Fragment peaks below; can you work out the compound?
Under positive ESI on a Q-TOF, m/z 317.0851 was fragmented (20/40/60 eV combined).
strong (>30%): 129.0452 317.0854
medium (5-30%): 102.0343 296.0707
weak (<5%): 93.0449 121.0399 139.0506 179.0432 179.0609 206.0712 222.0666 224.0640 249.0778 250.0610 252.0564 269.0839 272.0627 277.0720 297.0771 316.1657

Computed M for [M+H]+: 317.0851 - 1.0073 = 316.0778
Only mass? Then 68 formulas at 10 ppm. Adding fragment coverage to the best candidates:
C16H14FN2O2P +0.4 ppm, 92%
C12H11F3N4O3 -1.6 ppm, 88%
C15H10F2N4O2 +2.0 ppm, 95%
C13H15F2N2O3P -3.2 ppm, 86%
C10H11ClF2N8 +4.7 ppm, 92%
For C15H10F2N4O2, m/z 272.0627 corresponds to C14H8F2N3O+; C10H11ClF2N8 offers no such fragment.
On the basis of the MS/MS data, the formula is C15H10F2N4O2 (+2.0 ppm; 12 rings and double bonds).
Main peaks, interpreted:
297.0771 C15H10FN4O2+, loss of hydrogen fluoride (FH)
296.0707 C15H9FN4O2+, loss of FH2
139.0506 C6H7N2O2+, loss of C9H4F2N2
129.0452 C8H5N2+, loss of C7H6F2N2O2
93.0449 C5H5N2+, loss of C10H6F2N2O2
So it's NC(=O)c1cncc(Oc2nc(C(F)F)nc3ccccc23)c1, which fits C15H10F2N4O2.
